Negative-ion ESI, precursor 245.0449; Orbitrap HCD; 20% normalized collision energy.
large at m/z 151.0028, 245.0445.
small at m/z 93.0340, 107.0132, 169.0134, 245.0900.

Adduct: [M-H]-
Formula: C13H10O5
Smiles: c1(C(=O)c2c(O)cc(O)cc2O)ccc(O)cc1
Name: iriflophenone
Main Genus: Iris
